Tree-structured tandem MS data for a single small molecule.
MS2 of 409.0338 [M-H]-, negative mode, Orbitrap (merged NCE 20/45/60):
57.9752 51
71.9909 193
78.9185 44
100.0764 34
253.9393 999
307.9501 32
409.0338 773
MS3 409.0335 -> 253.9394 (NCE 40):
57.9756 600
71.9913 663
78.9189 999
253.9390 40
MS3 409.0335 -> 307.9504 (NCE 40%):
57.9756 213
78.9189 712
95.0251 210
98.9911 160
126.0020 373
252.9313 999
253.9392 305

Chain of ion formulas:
C16H18BrN4O2S- -(C8H13NO2)-> C8H5BrN3S-
C16H18BrN4O2S- -(C5H11NO)-> C11H7BrN3OS-
Question: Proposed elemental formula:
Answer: C16H19BrN4O2S
Question: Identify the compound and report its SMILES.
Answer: CC(C)(C)C(=O)NCCC(=O)Nc1nc(-c2ccc(Br)cn2)cs1
